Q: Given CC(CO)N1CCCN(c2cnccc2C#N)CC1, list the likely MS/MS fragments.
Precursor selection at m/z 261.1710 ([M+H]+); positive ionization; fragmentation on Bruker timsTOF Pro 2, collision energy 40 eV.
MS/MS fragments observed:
{"masses": [70.065,84.081,88.075,102.091,103.029,105.045,116.107,119.061,129.045,130.040,132.056,134.072,144.056,146.072,148.088,158.072,160.088,172.087,175.098,203.130],
 "heights": [0.047,0.086,0.100,0.135,0.041,0.098,0.144,0.115,0.045,0.096,0.990,0.056,0.049,1.000,0.040,0.053,0.440,0.042,0.238,0.187],
 "ion": ["C4H8N+","C5H10N+","C4H10NO+","C5H12NO+","C6H3N2+","C6H5N2+","C6H14NO+","C7H7N2+","C8H5N2+","C7H4N3+","C7H6N3+","C7H8N3+","C8H6N3+","C8H8N3+","C8H10N3+","C9H8N3+","C9H10N3+","C10H10N3+","C9H11N4+","C11H15N4+"]}
CCS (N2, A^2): 155.8
